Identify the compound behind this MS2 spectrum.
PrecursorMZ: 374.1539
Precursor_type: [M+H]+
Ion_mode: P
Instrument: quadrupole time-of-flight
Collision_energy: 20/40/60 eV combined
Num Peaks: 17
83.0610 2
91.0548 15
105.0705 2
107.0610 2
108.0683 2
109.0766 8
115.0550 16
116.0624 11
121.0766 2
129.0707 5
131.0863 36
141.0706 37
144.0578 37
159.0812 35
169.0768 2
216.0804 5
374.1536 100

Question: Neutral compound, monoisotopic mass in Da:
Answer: 373.1460
Question: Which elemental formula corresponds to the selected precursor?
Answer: C19H24N3O3S+
Question: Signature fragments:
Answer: 91.0548 = benzyl/tropylium
Question: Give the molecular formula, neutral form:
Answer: C19H23N3O3S
Question: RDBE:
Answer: 10
Question: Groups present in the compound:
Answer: amide; benzene ring; pyrazole
Question: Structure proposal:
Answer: Cc1ccccc1C1CC1C(=O)N1CCS(=O)(=O)CC1c1cnn(C)c1
